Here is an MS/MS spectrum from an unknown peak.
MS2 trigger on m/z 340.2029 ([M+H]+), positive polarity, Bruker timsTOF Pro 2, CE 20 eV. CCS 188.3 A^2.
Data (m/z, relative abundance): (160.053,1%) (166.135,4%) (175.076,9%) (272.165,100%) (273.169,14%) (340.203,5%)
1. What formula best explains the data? C20H25N3O2
2. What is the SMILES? O(C)c1ccc(C2CC2C(=O)N2CCCCC2Cn2cccn2)cc1
